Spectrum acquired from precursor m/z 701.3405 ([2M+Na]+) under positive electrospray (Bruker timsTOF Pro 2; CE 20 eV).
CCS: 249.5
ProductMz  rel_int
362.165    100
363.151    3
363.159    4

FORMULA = C17H23F2N3O2
